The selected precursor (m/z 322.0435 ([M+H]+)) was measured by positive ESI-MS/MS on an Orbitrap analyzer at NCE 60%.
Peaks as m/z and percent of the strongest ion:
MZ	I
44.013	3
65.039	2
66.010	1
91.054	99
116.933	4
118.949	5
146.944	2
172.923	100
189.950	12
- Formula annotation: C15H16BrNO2
- Which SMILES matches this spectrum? C(C)(CCc1ccccc1)NC(=O)c1ccc(Br)o1
